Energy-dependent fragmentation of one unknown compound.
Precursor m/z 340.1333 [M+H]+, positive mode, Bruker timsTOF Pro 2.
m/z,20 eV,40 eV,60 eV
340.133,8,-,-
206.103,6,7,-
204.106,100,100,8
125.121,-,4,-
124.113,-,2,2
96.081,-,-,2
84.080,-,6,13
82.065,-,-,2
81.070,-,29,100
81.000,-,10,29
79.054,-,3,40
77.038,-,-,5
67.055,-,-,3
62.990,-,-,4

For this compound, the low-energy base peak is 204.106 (C9H18NO2S+) and the high-energy base peak is 81.070 (C6H9+).
{"fragments": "204.106 C9H18NO2S+; 84.080 C5H10N+; 81.070 C6H9+; 81.000 CH5O2S+; 79.054 C6H7+", "formula": "C15H21N3O4S", "smiles": "CS(=O)(=O)C1CCCCC1N(C)Cc1nc(-c2ccoc2)no1"}
